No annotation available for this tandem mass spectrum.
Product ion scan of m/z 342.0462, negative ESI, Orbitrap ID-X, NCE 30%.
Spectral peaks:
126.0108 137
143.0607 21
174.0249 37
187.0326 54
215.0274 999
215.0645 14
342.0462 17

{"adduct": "[M-H]-", "neutral_mass": "343.0546", "precursor_ion": "C17H13ClN3OS-", "formula": "C17H14ClN3OS", "rdbe": "12", "groups": "amide, thioether, benzene ring, imidazole, aryl chloride", "smiles": "O=C(CSc1ncc(-c2ccccc2)[nH]1)Nc1cccc(Cl)c1"}
